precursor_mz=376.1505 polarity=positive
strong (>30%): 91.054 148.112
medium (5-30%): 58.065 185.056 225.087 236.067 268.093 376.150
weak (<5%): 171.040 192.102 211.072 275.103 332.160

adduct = [M+H]+
neutral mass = 375.1430
formula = C18H21N3O6
smiles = COC(=O)c1nc(C(C)(C)NC(=O)OCc2ccccc2)n(C)c(=O)c1O
instrument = Orbitrap ID-X
collision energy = 20% (normalized)
